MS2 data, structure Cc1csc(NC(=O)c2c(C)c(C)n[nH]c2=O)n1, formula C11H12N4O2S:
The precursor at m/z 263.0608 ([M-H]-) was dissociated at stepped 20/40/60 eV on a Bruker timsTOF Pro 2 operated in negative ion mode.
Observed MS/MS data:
strong (>30%): 263.061 123.056 113.018
medium (5-30%): 229.071 149.036 97.995
weak (<5%): 79.019
